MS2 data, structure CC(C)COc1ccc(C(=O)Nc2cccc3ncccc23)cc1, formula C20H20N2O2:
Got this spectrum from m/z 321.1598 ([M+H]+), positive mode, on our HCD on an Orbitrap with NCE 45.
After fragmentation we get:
# 30-100%
105.070,121.028,275.118,293.128
# 5-30%
146.060,171.055,177.091,184.063,189.066,249.138,257.107,321.160
